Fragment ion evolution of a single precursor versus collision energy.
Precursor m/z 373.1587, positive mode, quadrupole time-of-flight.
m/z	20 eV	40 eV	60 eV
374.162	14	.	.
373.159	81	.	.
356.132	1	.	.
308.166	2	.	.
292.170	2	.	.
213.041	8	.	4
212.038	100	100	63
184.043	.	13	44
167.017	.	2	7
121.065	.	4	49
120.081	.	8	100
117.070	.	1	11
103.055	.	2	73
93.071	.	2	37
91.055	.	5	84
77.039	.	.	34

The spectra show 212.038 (C9H10NO3S+) as the strongest signal at low energy, with 120.081 (C8H10N+) taking its place at high energy.
Q: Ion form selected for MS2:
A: [M+H]+
Q: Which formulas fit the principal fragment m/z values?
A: 212.038 C9H10NO3S+, 184.043 C8H10NO2S+, 120.081 C8H10N+, 117.070 C9H9+, 103.055 C8H7+, 93.071 C7H9+, 91.055 C7H7+, 77.039 C6H5+
Q: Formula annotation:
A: C20H24N2O3S
Q: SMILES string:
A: Cc1cc(S(N)(=O)=O)cc(C(=O)N2CCCCC2c2ccccc2)c1C
